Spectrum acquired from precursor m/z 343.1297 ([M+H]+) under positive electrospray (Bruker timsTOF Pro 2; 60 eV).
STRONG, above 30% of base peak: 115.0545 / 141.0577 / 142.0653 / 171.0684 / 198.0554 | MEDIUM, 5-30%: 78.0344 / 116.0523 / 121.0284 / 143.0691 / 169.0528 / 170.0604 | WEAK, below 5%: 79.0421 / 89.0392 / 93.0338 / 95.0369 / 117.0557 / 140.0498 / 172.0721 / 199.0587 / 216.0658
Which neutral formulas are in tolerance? C18H18N2O5 (+2.5 ppm), C18H18F4O2 (-5.5 ppm), C13H24F2N2O2S2 (-6.7 ppm); 74 CHNOPSFCl formulas within 10 ppm. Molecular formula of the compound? C18H18N2O5. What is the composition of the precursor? C18H19N2O5+. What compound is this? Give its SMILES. O=C(O)CC1COCCN1C(=O)c1ccc(Oc2cccnc2)cc1.
